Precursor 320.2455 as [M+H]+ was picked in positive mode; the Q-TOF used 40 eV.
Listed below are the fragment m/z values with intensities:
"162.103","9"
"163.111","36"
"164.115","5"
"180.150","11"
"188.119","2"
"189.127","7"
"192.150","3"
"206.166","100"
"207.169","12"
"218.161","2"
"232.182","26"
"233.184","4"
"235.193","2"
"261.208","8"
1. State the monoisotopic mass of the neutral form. 319.2372
2. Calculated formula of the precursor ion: C17H30N5O+
3. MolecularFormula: C17H29N5O
4. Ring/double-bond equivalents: 6
5. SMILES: CNC(=O)CN1CCN(c2nc(C)c(CC(C)C)c(C)n2)CC1
